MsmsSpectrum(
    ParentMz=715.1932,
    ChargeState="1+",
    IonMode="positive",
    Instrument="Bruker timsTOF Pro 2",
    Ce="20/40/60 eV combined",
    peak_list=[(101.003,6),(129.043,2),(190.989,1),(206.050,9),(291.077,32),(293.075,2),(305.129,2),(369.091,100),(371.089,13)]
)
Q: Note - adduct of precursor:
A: [2M+Na]+
Q: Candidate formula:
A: C14H22N2O4S2
Q: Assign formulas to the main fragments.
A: 369.091 C14H22N2NaO4S2+, 101.003 C2H6NaOS+
Q: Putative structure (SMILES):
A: S(=O)(=O)(CC(OC)C1CC1)Nc1ccccc1N=S(C)(C)=O
